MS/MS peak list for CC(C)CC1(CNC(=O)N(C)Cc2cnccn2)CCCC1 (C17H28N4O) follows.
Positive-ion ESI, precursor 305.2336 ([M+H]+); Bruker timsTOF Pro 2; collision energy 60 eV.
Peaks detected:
m/z       Int.      Ion
81.045    100       C4H5N2+
93.045    98        C5H5N2+
124.088   21        C6H10N3+
66.034    14
95.061    7         C5H7N2+
83.061    5         C4H7N2+
CCS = 177.7
